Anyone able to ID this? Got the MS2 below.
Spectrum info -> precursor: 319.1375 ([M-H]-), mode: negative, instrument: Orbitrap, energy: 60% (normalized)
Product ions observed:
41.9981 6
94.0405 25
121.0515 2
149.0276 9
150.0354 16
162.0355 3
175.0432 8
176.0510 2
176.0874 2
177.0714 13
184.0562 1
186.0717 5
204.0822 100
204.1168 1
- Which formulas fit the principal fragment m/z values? 186.0717 C12H9FN-; 94.0405 C4H4N3-; 41.9981 CNO-
- What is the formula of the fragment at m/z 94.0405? C4H4N3-
- Which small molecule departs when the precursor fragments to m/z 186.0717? C4H8FN3O
- Characteristic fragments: 41.9981 = cyanate
- Candidate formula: C16H18F2N4O
- Proposed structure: CC(NC(=O)C1(c2ccc(F)cc2F)CCCC1)c1ncn[nH]1
